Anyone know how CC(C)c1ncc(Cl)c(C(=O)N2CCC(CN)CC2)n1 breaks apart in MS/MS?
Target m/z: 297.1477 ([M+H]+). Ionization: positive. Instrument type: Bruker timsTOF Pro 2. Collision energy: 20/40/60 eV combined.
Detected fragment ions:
m/z,height,assignment
297.149,100,C14H22ClN4O+
155.038,52,C7H8ClN2+
280.122,42,C14H19ClN3O+
98.097,38,C6H12N+
112.991,35,C4H2ClN2+
85.980,11,
141.103,7,C7H13N2O+
